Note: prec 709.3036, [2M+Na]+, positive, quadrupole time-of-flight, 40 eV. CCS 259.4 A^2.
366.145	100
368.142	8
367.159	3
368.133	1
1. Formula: C15H25N3O4S
2. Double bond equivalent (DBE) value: 5
